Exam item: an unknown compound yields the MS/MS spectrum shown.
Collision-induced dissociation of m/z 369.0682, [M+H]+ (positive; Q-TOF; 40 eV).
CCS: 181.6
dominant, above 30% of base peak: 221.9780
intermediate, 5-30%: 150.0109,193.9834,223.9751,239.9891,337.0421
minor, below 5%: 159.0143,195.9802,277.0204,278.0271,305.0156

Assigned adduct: [M+H]+. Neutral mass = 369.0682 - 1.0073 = 368.0609 Da.
Candidates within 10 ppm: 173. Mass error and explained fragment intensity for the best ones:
C10H12F3N6O4P -0.1 ppm, 100%
C14H16N4O4S2 -1.0 ppm, 100%
C12H10F2N8O2S -1.7 ppm, 100%
C16H17ClN2O4S +3.2 ppm, 99%
Same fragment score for C16H17ClN2O4S and C14H16N4O4S2; reported formula C16H17ClN2O4S (error +3.2 ppm, RDBE 9).
Fragments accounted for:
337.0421 C15H14ClN2O3S+, loss of methanol (CH4O)
221.9780 C10H5ClNOS+, loss of C6H13NO3
193.9834 C9H5ClNS+, loss of C7H13NO4
Candidate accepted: COCCN(CC(=O)OC)C(=O)c1csc(-c2ccc(Cl)cc2)n1, C16H17ClN2O4S.
